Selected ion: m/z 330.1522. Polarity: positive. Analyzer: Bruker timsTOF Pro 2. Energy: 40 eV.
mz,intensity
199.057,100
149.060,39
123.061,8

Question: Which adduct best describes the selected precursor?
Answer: [M+H]+
Question: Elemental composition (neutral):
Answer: C16H21F2NO4
Question: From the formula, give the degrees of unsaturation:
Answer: 6
Question: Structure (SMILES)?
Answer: Cc1cc(C(=O)NCC2CCC(CO)O2)cc(C)c1OC(F)F
